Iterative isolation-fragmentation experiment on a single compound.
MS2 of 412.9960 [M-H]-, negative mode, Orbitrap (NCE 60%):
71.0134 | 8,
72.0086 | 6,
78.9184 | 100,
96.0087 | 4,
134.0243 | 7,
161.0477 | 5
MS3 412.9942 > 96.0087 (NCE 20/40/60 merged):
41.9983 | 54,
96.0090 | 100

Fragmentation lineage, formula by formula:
C16H12BrF2N2O4- -(C12H10BrF2NO2)-> C4H2NO2-
FORMULA	C16H13BrF2N2O4
SMILES	NC(CC(=O)Nc1ccc(Oc2cc(F)c(F)cc2Br)cc1)C(=O)O
